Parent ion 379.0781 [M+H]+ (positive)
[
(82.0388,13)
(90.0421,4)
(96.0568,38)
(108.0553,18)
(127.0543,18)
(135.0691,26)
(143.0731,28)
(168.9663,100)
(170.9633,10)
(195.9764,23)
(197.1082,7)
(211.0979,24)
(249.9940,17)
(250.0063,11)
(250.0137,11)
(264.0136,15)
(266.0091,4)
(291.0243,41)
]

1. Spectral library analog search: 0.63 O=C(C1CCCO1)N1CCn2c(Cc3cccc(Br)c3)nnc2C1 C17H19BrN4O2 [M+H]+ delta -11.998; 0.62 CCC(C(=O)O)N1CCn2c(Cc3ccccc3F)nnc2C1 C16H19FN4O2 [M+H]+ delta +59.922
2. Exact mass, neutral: 378.0691
3. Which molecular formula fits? C16H19BrN4O2
4. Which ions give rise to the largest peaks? 291.0243 C12H12BrN4+, 168.9663 C7H6Br+, 96.0568 C4H6N3+
5. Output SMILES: COC(C)C(=O)N1CCn2c(Cc3cccc(Br)c3)nnc2C1
6. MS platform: Bruker timsTOF Pro 2
7. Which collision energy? 60 eV
8. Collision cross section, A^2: 182.6
